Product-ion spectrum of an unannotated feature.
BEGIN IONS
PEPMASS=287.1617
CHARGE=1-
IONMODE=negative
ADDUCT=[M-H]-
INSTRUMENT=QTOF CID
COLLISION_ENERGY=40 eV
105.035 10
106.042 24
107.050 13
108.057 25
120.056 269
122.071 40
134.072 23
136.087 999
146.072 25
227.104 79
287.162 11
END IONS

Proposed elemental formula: C14H20N6O
What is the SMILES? Cc1cc(C)nc(N(C)CC2OCCC2c2ncn[nH]2)n1
